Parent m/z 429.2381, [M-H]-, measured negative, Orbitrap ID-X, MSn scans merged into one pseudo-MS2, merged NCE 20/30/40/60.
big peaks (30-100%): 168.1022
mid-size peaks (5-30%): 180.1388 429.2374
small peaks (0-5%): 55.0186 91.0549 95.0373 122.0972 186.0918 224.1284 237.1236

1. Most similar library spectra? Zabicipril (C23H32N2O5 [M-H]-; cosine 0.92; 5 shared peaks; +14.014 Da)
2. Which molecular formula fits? C24H34N2O5
3. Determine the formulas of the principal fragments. 180.1388 C11H18NO-; 168.1022 C9H14NO2-; 95.0373 C5H5NO-
4. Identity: trandolapril
5. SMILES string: CCOC(=O)C(CCc1ccccc1)NC(C)C(=O)N1C(C(=O)O)CC2CCCCC21
